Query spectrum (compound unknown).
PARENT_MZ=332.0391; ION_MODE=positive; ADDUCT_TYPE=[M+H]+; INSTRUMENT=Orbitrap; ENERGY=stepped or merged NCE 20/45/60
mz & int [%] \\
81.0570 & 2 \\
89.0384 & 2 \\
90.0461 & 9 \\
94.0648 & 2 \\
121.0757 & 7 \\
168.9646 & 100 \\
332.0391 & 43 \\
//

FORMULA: C15H14BrN3O
SMILES: O=C(NCc1ccc(Br)cc1)c1cc2c(nn1)CCC2
